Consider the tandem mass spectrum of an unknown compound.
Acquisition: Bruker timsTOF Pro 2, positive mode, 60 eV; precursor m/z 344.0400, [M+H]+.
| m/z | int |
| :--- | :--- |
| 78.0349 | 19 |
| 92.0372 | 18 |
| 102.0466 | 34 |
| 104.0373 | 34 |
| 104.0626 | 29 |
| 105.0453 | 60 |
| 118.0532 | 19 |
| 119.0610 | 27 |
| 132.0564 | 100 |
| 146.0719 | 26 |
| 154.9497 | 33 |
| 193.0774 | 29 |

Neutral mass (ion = [M+H]+): 344.0400 - 1.0073 = 343.0327 Da.
The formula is C16H14BrN3O (+2.0 ppm, RDBE 11).
Annotated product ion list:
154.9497 C6H4Br+, loss of C10H11N3O
146.0719 C8H8N3+, loss of C8H7BrO
132.0564 C7H6N3+, loss of C9H9BrO
119.0610 C7H7N2+, loss of C9H8BrNO
105.0453 C6H5N2+, loss of C10H10BrNO
104.0626 C8H8+, loss of C8H7BrN3O
104.0373 C6H4N2+, loss of C10H11BrNO
102.0466 C8H6+, loss of C8H9BrN3O
78.0349 C5H4N+, loss of C11H11BrN2O
Which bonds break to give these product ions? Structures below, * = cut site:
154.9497 *c1cccc(Br)c1
105.0453 *c1ccc(C#N)nc1
104.0373 *c1ccc(C#N)nc1
78.0349 *c1ccc(*)nc1
What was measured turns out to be N#Cc1ccc(N2CCOC(c3cccc(Br)c3)C2)cn1, i.e. C16H14BrN3O.
